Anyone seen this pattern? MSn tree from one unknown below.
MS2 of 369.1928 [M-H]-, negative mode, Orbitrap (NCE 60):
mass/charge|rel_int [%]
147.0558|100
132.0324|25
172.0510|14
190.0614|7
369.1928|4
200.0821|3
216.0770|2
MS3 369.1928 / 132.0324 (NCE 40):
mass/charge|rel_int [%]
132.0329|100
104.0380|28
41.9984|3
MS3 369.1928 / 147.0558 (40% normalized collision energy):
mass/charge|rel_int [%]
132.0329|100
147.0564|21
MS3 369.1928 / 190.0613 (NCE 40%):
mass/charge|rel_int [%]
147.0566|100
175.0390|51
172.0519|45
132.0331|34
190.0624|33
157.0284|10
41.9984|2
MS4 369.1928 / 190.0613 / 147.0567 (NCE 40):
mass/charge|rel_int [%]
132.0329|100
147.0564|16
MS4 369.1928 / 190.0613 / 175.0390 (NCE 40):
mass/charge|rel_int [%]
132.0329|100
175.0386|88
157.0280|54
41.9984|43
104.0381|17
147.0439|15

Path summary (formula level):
C20H25N4O3-, minus C13H21N2O2 gives C7H4N2O-
C20H25N4O3-, minus C12H18N2O2 gives C8H7N2O-
C20H25N4O3-, minus C11H17NO gives C9H8N3O2-, minus CHNO gives C8H7N2O-
C20H25N4O3-, minus C11H17NO gives C9H8N3O2-, minus CH3 gives C8H5N3O2-
Formula	C20H26N4O3
Smiles	Cn1c(=O)[nH]c2ccc(C(=O)NC3CCN(C(=O)C4CCCCC4)C3)cc21
